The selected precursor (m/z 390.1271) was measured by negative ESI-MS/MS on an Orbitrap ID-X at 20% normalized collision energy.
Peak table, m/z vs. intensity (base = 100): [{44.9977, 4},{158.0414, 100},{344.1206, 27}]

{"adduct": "[M+HCOO]-", "formula": "C18H17F2N3O2", "smiles": "CCn1cc(NC(=O)Nc2ccc(OC(F)F)cc2)c2ccccc21"}
